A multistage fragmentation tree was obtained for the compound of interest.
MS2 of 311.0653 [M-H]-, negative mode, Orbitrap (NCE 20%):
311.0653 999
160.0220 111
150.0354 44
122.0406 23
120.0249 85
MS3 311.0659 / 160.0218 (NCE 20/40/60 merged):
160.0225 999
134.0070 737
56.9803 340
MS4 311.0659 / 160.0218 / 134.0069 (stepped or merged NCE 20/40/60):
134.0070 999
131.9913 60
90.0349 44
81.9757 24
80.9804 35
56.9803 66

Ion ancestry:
C17H12FN2OS-, minus C8H6FNO gives C9H6NS-, minus C2H2 gives C7H4NS-
formula: C17H13FN2OS
smiles: n1cc(C(=O)NCc2ccc(F)cc2)ccc1-c1ccsc1
name: N-[(4-FLUOROPHENYL)METHYL]-6-(THIOPHEN-3-YL)PYRIDINE-3-CARBOXAMIDE
